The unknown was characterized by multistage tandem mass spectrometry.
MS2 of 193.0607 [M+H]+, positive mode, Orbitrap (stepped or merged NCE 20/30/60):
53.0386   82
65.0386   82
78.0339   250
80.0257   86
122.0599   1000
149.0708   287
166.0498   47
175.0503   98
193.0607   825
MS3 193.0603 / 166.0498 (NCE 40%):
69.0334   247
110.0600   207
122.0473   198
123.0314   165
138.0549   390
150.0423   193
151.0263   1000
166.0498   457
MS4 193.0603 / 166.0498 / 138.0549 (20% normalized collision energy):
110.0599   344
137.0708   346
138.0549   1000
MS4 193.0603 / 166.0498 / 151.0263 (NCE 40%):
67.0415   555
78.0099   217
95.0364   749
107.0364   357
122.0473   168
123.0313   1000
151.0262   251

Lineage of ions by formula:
C9H9N2O3+, minus CHN gives C8H8NO3+, minus CO gives C7H8NO2+
C9H9N2O3+, minus CHN gives C8H8NO3+, minus CH3 gives C7H5NO3+
Formula	C9H8N2O3
Smiles	COc1ccc2c(C(=O)O)cnn2c1
